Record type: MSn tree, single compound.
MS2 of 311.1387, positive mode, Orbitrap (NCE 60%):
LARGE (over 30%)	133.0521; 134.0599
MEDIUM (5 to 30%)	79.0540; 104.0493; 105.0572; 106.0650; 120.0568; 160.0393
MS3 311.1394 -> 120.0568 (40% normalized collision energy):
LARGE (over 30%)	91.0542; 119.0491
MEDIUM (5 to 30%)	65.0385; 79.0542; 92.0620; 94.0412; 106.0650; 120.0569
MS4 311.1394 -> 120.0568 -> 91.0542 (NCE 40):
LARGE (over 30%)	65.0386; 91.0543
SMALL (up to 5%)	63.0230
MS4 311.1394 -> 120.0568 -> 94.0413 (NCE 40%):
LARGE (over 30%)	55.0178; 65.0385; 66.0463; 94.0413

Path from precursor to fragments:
C18H19N2O3+ -(C10H11N2O2)-> C8H8O+ -(CHO)-> C7H7+
C18H19N2O3+ -(C10H11N2O2)-> C8H8O+ -(C2H2)-> C6H6O+
Ion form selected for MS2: [M+H]+
What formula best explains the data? C18H18N2O3
Candidate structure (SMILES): COc1ccc(CCNC(=O)c2cc3nc(C)ccc3o2)cc1
